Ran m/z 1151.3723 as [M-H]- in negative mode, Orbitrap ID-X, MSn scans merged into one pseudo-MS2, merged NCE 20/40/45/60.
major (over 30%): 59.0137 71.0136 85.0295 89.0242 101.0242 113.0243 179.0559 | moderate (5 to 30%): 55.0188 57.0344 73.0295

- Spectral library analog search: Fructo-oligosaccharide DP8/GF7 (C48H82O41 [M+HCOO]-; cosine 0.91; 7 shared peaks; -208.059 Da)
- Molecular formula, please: C42H72O36
- Major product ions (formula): 101.0242 C4H5O3-; 89.0242 C3H5O3-; 59.0137 C2H3O2-
- Please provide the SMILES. OCC1OC(OC2(COC3(COC4(COC5(COC6(COC7(CO)OC(CO)C(O)C7O)OC(CO)C(O)C6O)OC(CO)C(O)C5O)OC(CO)C(O)C4O)OC(CO)C(O)C3O)OC(CO)C(O)C2O)C(O)C(O)C1O
- Best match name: 1-Kestoheptaose
